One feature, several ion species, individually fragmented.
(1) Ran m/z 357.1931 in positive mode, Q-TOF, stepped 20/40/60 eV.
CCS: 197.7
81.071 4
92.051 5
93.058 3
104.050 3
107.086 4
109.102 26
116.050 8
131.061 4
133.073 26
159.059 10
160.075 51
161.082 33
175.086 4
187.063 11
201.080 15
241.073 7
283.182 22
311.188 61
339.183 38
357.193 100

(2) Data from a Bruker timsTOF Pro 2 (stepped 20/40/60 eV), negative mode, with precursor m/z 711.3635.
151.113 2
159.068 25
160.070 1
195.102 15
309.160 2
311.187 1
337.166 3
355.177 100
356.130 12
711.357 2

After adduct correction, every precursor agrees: 356.1858 from 357.1931 as [M+H]+; 356.1854 from 711.3635 as [2M-H]-.
MolecularFormula:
C19H24N4O3
Fragment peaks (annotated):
from the [2M-H]- precursor, 355.177 C19H23N4O3-; 195.102 C11H15O3-; 159.068 C8H7N4-
Report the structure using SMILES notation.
CC(CC(=O)O)(C(=O)Nc1cccc(-n2ccnn2)c1)C1CCCCC1
